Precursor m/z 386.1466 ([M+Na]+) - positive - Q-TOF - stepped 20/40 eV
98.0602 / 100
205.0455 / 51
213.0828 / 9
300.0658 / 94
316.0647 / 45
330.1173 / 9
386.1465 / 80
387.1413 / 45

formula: C21H21N3O3
fragments: 98.0602 C5H8NO+
smiles: Cc1cccc(NC(=O)c2cccc(NC(=O)Cc3c(C)noc3C)c2)c1
